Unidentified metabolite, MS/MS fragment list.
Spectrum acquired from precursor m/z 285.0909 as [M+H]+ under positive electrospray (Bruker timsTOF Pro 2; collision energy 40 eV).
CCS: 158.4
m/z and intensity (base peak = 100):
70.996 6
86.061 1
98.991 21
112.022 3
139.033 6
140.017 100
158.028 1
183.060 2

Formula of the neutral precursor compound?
C12H16N2O4S
Structure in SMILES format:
Cc1nc(C(=O)N2CCOCC2CC(=O)O)c(C)s1
